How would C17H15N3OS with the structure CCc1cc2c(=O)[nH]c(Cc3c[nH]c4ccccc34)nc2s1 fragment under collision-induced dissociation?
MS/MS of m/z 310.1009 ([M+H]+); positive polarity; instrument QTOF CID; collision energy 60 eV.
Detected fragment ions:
mz,intensity
77.0385,13
103.0543,13
109.0109,6
110.0063,21
110.0187,14
123.0143,8
130.0656,55
150.0376,12
151.0091,33
166.0327,100
168.0288,6
178.0204,17
Collision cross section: 172.0
